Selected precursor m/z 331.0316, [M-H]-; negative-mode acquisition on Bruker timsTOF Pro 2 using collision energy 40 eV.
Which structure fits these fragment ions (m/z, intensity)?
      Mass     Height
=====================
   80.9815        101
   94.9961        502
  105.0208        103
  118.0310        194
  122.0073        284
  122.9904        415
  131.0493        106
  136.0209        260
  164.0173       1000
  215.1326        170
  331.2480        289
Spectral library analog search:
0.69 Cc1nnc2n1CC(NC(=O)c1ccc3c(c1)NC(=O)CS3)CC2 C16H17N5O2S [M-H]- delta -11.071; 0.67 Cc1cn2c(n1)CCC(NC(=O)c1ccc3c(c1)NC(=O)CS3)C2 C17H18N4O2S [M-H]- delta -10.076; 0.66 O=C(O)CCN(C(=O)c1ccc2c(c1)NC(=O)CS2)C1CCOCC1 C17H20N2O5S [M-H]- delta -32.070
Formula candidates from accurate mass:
C16H13ClN2O2S (+0.8 ppm), C11H14Cl2N6S (+3.3 ppm), C10H18Cl2N2O4S (+7.4 ppm); 107 CHNOPSFCl formulas within 10 ppm
What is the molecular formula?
C16H13ClN2O2S
Which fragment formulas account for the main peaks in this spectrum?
164.0173 C8H6NOS-, 122.0073 C6H4NS-, 80.9815 C4HS-
What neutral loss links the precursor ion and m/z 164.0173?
C8H6ClNO
Top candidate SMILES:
Cc1nc(-c2cc(C(=O)NCc3ccc(Cl)cc3)co2)cs1
